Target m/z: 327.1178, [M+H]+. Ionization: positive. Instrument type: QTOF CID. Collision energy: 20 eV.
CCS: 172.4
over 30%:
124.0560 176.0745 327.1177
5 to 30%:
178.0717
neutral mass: 326.1100
formula: C15H19FN2O3S
fragments: 176.0745 C7H14NO2S+, 124.0560 C7H7FN+
rdbe: 7
smiles: O=S1(=O)CCCN(C2CCN(c3ccccc3F)C2=O)CC1
